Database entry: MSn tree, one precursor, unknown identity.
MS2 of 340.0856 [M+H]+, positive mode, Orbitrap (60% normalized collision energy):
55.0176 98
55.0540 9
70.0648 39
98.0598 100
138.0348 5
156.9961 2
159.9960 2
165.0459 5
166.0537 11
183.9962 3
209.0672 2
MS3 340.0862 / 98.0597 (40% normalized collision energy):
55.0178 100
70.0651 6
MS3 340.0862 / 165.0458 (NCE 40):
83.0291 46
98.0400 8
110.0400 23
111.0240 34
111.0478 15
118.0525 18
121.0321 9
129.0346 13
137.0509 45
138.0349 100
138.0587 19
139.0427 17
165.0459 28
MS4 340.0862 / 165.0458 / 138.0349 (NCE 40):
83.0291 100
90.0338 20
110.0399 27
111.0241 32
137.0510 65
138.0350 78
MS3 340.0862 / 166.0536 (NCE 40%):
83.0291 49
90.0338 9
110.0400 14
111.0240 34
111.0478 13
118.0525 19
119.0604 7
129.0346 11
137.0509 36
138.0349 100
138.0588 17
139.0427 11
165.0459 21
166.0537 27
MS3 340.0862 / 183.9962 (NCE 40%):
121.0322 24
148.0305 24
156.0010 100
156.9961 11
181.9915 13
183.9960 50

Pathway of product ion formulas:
C15H16ClFN3O3+, minus C10H8ClFN2O2 gives C5H8NO+
C15H16ClFN3O3+, minus C7H10ClNO2 gives C8H6FN2O+, minus CHN gives C7H5FNO+
Q: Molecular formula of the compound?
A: C15H15ClFN3O3
Q: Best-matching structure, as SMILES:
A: O=C1CCCC(Cc2nc(COc3ccc(Cl)c(F)c3)no2)N1
